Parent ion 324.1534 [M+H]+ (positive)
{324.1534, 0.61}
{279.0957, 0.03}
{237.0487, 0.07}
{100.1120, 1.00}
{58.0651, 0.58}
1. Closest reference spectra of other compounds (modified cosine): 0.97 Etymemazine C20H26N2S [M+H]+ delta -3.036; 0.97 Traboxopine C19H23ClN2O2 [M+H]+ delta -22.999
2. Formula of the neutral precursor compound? C19H21N3S
3. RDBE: 11
4. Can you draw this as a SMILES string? CC(CN(C)C)CN1c2ccccc2Sc2ccc(C#N)cc21
5. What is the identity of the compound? Cyamemazine
6. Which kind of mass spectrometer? Orbitrap ID-X
7. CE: NCE 20%
